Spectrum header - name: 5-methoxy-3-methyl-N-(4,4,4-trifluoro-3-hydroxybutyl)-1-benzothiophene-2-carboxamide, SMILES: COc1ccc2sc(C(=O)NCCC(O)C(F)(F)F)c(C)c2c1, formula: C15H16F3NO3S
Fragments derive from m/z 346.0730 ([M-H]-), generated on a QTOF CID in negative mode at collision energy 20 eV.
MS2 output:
# intense [>30%]
220.044, 346.073
# moderate [5-30%]
111.005, 168.029, 177.037, 276.069
# faint [<5%]
112.001, 123.005
